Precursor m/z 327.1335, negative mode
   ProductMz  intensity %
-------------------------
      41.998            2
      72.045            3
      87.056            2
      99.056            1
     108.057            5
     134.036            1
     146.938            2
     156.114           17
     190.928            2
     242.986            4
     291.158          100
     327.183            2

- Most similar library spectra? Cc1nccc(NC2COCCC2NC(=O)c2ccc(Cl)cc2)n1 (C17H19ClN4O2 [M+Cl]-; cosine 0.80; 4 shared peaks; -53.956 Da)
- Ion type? [M+Cl]-
- Which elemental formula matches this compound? C13H20N6O2
- Assign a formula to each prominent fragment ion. 291.158 C13H19N6O2-, 156.114 C7H14N3O-, 108.057 C5H6N3-, 72.045 C3H6NO-
- What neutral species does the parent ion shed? ClH (hydrogen chloride) to 291.158
- SMILES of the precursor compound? n1nccc(NC(=O)N2CCN(CC(=O)NC)CC2)c1C
- Which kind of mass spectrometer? Orbitrap ID-X
- Collision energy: stepped or merged NCE 15/20/60
